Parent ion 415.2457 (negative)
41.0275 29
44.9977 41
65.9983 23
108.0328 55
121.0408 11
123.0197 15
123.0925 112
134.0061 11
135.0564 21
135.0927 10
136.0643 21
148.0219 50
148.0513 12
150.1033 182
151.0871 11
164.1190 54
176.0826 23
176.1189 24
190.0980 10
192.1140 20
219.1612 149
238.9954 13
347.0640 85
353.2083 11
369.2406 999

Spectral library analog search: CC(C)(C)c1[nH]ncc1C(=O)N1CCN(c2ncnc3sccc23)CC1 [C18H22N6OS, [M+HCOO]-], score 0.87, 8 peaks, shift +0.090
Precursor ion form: [M+HCOO]-
Formulas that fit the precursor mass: C20H30N6O (-1.7 ppm), C15H30F4N6 (+1.9 ppm), C17H31FN6O2 (-4.7 ppm); 14 CHNOPSFCl formulas within 5 ppm
Provide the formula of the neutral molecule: C20H30N6O
In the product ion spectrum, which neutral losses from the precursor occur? CH2O2 (formic acid from the adduct) to 369.2406
Tentative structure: Cc1cc(N2CCN(C(=O)c3cn[nH]c3C(C)(C)C)CC2)nc(C(C)C)n1
Instrument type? Orbitrap ID-X, MSn scans merged into one pseudo-MS2
Collision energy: NCE 15/20/40/60 merged
